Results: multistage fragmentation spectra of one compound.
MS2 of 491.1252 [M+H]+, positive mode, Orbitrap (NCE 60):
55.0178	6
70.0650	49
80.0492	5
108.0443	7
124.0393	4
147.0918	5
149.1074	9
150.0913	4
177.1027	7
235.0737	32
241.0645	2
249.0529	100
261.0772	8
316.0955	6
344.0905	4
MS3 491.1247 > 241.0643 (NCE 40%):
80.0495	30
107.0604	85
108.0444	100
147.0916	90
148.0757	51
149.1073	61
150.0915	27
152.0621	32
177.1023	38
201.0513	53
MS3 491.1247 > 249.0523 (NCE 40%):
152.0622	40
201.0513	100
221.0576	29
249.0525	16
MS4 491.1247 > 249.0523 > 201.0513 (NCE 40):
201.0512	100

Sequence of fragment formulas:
C24H22F3N2O4S+ -(C14H9F3O)-> C10H13N2O3S+
C24H22F3N2O4S+ -(C10H14N2O3S)-> C14H8F3O+ -(CHFO)-> C13H7F2+
Question: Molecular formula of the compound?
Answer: C24H21F3N2O4S
Question: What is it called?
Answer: TBOPP
Question: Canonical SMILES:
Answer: O=C(Cn1cc(S(=O)(=O)N2CCCC2)ccc1=O)c1ccc(-c2cccc(C(F)(F)F)c2)cc1
